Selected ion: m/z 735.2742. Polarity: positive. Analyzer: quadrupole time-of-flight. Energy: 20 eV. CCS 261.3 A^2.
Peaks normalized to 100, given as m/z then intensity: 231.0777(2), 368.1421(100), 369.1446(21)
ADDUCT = [2M+H]+
FORMULA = C20H18FN3O3
